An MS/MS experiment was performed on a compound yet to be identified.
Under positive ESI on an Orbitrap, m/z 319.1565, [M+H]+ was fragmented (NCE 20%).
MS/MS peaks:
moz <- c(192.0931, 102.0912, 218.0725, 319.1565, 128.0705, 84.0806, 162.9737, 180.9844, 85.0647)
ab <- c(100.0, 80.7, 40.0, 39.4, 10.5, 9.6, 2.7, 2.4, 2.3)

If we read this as [M+H]+, the neutral should be 319.1565 - 1.0073 = 318.1492 Da.
Formula: C16H19FN4O2, +0.1 ppm, RDBE 9 (one of 19 candidates at 5 ppm).
Product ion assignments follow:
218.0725 C11H9FN3O+, loss of C5H11NO
192.0931 C10H11FN3+, loss of C6H9NO2
128.0705 C6H10NO2+, loss of C10H10FN3
102.0912 C5H12NO+, loss of C11H8FN3O
84.0806 C5H10N+, loss of C11H10FN3O2
The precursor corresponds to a C16H19FN4O2 species with structure Cn1nc(NC(=O)N2CCCC2CO)cc1-c1ccc(F)cc1.
